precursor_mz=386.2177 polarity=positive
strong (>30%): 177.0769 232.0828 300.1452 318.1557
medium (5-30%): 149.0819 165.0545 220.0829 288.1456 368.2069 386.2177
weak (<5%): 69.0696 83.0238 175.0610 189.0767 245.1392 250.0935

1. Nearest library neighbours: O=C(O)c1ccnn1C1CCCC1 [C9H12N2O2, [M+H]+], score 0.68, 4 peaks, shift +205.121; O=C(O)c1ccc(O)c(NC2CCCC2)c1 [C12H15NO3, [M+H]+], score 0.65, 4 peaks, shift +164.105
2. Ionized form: [M+H]+
3. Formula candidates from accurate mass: C19H31NO7 (+1.0 ppm), C18H29F2N5S (-1.9 ppm), C20H27N5O3 (-2.5 ppm), C19H35Cl2F2N (-2.7 ppm), C17H37Cl2N3S (+4.9 ppm); 27 CHNOPSFCl formulas within 5 ppm
4. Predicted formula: C20H27N5O3
5. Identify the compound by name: 8-cyclopentyl-3-(3,3-dimethyl-2-oxobutyl)-1,7-dimethyl-1H,2H,3H,4H,8H-imidazo[1,2-g]purine-2,4-dione
6. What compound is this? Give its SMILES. Cc1cn2c3c(=O)n(CC(=O)C(C)(C)C)c(=O)n(C)c3nc2n1C1CCCC1
7. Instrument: Orbitrap ID-X
8. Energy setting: 45% (normalized)
